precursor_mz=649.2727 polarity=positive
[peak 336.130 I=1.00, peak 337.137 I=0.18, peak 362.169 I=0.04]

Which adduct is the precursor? [2M+Na]+
Composition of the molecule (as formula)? C17H19N3O3
Instrument: Bruker timsTOF Pro 2
Collision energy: 20 eV
Collision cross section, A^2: 247.4
